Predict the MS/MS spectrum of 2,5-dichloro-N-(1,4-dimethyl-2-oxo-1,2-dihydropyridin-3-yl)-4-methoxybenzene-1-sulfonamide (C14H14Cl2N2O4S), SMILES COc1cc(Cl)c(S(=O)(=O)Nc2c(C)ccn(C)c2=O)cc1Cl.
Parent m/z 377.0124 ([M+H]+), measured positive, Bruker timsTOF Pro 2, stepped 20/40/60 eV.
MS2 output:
# high, 30-100%
138.0795 [C7H10N2O+]
# mid, 5-30%
95.0613 [C5H7N2+] / 109.0772 [C6H9N2+]
# low, 0-5%
377.0127 [C14H15Cl2N2O4S+]
CCS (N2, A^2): 176.9
